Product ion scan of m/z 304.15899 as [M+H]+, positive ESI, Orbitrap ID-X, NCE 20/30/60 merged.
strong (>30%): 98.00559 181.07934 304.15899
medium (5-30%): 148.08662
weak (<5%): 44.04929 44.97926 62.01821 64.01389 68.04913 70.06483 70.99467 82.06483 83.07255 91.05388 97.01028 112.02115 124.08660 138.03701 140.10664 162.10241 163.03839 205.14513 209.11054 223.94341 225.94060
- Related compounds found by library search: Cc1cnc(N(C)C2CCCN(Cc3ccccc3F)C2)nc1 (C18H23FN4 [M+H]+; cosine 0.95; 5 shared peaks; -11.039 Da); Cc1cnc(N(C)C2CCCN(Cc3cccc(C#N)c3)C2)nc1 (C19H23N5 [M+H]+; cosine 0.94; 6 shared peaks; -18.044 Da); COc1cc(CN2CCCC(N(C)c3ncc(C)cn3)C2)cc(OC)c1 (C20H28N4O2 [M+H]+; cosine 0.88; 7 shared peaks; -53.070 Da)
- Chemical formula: C15H21N5S
- PRECURSOR_FORMULA: C15H22N5S+
- SMILES: Cc1cnc(N(C)C2CCCN(Cc3cncs3)C2)nc1
